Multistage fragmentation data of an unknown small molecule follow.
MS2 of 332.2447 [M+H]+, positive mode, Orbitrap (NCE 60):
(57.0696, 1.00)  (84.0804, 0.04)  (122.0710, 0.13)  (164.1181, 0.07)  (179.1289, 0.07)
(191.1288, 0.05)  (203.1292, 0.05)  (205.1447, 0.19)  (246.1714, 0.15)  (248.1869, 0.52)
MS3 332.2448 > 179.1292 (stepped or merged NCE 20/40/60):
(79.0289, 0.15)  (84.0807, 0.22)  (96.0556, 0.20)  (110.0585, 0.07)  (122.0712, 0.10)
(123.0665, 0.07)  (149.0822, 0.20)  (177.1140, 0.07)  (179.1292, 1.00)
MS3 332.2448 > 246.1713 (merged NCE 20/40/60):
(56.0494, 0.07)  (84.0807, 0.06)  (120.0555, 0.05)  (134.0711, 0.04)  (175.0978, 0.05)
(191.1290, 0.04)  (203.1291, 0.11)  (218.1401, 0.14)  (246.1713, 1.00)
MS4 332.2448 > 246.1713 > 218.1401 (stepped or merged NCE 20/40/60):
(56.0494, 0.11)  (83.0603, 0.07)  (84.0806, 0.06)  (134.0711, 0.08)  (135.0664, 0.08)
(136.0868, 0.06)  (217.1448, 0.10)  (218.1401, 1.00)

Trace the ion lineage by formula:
C18H30N5O+ -(C9H15NO)-> C9H15N4+
C18H30N5O+ -(C5H10O)-> C13H20N5+ -(C2H4)-> C11H16N5+
{"formula": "C18H29N5O", "smiles": "CC(C)(C)C(=O)N1CCN(c2ccc(N3CCCCC3)nn2)CC1", "name": "2,2-DIMETHYL-1-{4-[6-(PIPERIDIN-1-YL)PYRIDAZIN-3-YL]PIPERAZIN-1-YL}PROPAN-1-ONE"}
